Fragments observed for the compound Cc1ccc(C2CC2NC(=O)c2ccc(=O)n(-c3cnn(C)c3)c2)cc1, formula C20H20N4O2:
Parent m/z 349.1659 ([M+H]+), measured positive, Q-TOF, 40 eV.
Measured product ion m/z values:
M/Z,Intensity,assignment
91.0549,0.07,C7H7+
105.0706,0.10,C8H9+
108.0556,0.10,
131.0867,0.23,C10H11+
133.0410,0.11,C7H5N2O+
146.0691,0.14,
161.0366,0.14,
174.0677,0.52,C9H8N3O+
175.0627,0.23,C8H7N4O+
202.0624,1.00,C10H8N3O2+
204.0778,0.05,C10H10N3O2+
219.0890,0.09,C10H11N4O2+
231.0883,0.11,C11H11N4O2+
243.0885,0.05,C12H11N4O2+
349.1662,0.07,C20H21N4O2+
Ion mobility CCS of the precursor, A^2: 182.3
